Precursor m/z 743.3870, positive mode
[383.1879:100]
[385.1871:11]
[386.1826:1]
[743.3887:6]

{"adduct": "[2M+Na]+", "neutral_mass": "360.1984", "formula": "C19H28N4OS", "fragments": "383.1879 C19H28N4NaOS+", "rdbe": "8", "instrument": "Bruker timsTOF Pro 2", "collision_energy": "20/40/60 eV combined", "ccs": "286.3"}
